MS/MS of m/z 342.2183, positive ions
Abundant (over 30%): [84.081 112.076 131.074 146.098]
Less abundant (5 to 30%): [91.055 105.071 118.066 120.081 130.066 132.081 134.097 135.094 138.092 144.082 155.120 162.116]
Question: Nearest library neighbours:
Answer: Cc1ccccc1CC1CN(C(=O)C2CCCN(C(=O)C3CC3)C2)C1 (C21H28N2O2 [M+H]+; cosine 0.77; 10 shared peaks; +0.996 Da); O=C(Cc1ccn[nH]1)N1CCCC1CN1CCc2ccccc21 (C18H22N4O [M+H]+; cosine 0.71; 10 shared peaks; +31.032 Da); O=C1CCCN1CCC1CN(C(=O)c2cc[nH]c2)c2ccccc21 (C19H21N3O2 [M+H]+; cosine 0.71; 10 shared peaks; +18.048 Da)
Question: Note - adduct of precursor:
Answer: [M+H]+
Question: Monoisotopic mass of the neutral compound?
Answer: 341.2103
Question: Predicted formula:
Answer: C20H27N3O2
Question: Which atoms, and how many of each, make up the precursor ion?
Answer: C20H28N3O2+
Question: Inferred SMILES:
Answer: C1CN(C)c2ccccc2CN1C(=O)C1CCCN(C(=O)C2CC2)C1
Question: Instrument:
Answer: Bruker timsTOF Pro 2
Question: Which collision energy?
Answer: 60 eV
Question: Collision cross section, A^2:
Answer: 175.2
